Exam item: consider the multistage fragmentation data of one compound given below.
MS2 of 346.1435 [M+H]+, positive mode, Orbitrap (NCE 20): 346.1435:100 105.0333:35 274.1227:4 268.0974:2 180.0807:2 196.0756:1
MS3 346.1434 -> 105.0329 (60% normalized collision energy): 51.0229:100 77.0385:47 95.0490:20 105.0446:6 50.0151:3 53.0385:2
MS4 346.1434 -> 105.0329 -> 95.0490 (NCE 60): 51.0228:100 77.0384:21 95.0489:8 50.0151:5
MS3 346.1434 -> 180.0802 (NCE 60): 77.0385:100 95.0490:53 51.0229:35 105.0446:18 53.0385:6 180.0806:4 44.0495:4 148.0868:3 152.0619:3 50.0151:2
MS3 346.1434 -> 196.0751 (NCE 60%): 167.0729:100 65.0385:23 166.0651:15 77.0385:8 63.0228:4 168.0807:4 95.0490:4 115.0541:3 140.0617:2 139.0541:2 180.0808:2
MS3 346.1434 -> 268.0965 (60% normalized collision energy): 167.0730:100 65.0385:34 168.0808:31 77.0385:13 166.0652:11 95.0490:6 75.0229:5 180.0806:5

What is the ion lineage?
C22H20NO3+ -(C15H15NO2)-> C7H5O+
C22H20NO3+ -(C9H10O3)-> C13H10N+
C22H20NO3+ -(C9H10O2)-> C13H10NO+
C22H20NO3+ -(C6H6)-> C16H14NO3+
1. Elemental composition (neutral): C22H19NO3
2. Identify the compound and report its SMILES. CCOC(=O)c1ccc(N(C(=O)c2ccccc2)c2ccccc2)cc1
3. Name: ethyl 4-(benzoylanilino)benzoate
